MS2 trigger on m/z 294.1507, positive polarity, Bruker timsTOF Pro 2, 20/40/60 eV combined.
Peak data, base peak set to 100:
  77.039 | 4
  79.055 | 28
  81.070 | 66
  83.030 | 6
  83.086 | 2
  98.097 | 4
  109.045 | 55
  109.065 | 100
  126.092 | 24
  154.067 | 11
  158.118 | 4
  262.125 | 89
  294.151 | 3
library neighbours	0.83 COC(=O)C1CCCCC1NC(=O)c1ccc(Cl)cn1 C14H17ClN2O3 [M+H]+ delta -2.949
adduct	[M+H]+
formula	C16H20FNO3
fragments	262.125 C15H17FNO2+; 109.065 C7H9O+; 81.070 C6H9+
diagnostic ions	109.045 = fluorobenzyl; 77.039 = phenyl
smiles	COC(=O)C1CCCCC1NC(=O)Cc1ccccc1F
